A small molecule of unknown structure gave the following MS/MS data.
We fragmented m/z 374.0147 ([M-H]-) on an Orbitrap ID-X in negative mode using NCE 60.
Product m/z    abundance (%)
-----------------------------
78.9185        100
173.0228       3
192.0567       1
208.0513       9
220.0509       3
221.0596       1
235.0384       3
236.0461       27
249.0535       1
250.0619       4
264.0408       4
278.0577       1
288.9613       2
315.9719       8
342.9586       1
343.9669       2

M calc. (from [M-H]-): 374.0147 + 1.0073 = 375.0220 Da
The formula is C16H14BrN3O3 (+0.3 ppm, RDBE 11).
Assign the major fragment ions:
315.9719 C13H7BrN3O2-, loss of C3H6O
250.0619 C14H8N3O2-, loss of C2H5BrO
78.9185 Br-, loss of C16H13N3O3; bromide
How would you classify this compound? Diazanaphthalenes / Benzodiazines
The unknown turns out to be WHI-P154; its formula is C16H14BrN3O3 and its SMILES is COc1cc2ncnc(Nc3ccc(O)c(Br)c3)c2cc1OC.
